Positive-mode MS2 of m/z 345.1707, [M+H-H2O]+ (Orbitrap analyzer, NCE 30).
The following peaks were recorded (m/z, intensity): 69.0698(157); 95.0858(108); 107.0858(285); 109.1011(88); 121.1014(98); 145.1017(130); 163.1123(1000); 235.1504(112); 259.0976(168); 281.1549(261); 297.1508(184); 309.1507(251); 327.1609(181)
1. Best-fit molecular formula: C20H26O6
2. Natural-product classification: Terpenoids; Diterpenoids
3. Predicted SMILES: C=C1C(=O)C23CC1CC(O)C2C12COC(O)C1C(C)(C)CCC2OC3=O
4. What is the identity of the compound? Nodosin
